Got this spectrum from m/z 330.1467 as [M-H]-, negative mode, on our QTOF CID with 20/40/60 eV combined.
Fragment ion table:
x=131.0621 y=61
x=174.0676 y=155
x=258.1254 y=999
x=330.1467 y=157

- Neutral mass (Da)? 331.1532
- Write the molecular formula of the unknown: C17H21N3O4
- Which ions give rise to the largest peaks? 258.1254 C14H16N3O2-; 174.0676 C9H8N3O-; 131.0621 C8H7N2-
- Contained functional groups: carboxylic acid, amide, benzene ring, imidazole
- Elucidated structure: Cn1cnc2cc(C(=O)N(CCC(=O)O)CC3CCCO3)ccc21
- Identify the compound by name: 3-[1-(1-methyl-1H-1,3-benzodiazol-5-yl)-N-[(oxolan-2-yl)methyl]formamido]propanoic acid
